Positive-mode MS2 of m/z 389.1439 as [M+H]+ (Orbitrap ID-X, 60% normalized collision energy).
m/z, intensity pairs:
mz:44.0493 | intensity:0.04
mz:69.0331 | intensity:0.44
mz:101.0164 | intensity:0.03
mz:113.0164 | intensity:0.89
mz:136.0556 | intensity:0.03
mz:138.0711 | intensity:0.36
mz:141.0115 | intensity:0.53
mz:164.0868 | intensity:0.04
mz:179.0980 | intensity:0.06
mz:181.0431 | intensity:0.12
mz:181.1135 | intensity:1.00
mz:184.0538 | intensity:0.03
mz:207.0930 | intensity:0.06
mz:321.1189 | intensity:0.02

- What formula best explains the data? C19H21FN4O2S
- Top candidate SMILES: O=C(Nc1nc(CC(=O)N2CCN(c3ccc(F)cc3)CC2)cs1)C1CC1
